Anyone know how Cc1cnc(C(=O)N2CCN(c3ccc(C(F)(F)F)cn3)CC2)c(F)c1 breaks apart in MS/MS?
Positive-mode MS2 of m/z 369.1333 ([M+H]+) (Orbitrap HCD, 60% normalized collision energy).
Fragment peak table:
above 30% of base peak: 128.0504
5-30%: 83.0288	110.0398	137.0508	156.0453	181.0771	189.0633
below 5%: 108.0443	142.0462	169.0572	207.0930
